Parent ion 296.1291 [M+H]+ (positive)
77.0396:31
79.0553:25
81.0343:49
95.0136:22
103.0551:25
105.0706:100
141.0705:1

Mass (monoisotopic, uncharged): 295.1208
Which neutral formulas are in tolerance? C18H17NO3 (+3.3 ppm), C10H18F5NO3 (+3.9 ppm), C12H19F2NO5 (-4.4 ppm), C16H14FN5 (-5.1 ppm), C13H23F2NS2 (-7.4 ppm); 26 CHNOPSFCl formulas within 10 ppm
Suggest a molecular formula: C18H17NO3
Give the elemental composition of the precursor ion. C18H18NO3+
Index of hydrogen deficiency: 11
What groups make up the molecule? amide; benzene ring; furan
Proposed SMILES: Cc1ccc(CN(Cc2ccco2)C(=O)c2ccco2)cc1
Instrument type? Bruker timsTOF Pro 2
Which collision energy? 60 eV
